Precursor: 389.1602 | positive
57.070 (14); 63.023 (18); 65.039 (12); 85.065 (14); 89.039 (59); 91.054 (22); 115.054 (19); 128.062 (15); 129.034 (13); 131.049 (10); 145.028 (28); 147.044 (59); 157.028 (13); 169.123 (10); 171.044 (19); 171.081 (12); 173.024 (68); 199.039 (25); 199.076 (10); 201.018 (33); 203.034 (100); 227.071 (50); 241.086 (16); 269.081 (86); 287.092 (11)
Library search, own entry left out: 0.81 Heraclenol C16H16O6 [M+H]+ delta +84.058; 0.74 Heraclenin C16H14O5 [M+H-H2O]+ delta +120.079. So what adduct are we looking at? [M+H]+. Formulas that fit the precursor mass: C10H20F4N10S (0.0 ppm), C13H26ClFN4O6 (+1.1 ppm), C21H24O7 (+1.9 ppm), C19H26F2O4S (+2.4 ppm); 59 CHNOPSFCl formulas within 5 ppm. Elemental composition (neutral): C21H24O7. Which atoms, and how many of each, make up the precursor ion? C21H25O7+. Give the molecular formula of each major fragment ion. 269.081 C16H13O4+; 203.034 C11H7O4+; 173.024 C10H5O3+. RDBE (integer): 10. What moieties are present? ester; alcohol; benzene ring; furan. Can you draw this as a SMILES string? C(Oc1c2occc2cc2ccc(=O)oc12)C(OC(=O)CC(C)C)C(C)(C)O. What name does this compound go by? Heraclenol 2'-O-isovalerate. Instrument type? Orbitrap ID-X, MSn scans merged into one pseudo-MS2. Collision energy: NCE 20/30/40/60 merged.
